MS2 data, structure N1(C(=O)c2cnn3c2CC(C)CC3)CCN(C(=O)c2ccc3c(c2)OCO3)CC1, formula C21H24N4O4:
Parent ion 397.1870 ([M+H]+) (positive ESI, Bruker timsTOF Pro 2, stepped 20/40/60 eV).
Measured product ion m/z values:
121.0401 8 C6H5N2O+
149.0241 9 C8H5O3+
163.0873 100 C9H11N2O+
397.1882 3 C21H25N4O4+
